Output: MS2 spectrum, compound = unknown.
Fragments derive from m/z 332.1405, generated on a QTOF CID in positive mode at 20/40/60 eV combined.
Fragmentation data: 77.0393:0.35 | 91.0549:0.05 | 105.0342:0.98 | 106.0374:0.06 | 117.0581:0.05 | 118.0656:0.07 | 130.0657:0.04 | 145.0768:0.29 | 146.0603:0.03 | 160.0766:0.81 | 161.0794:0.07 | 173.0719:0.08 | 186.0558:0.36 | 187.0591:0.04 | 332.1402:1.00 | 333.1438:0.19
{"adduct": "[M+H]+", "formula": "C20H17N3O2", "smiles": "Cc1cc2cc(NC(=O)c3c(C)noc3-c3ccccc3)ccc2[nH]1"}
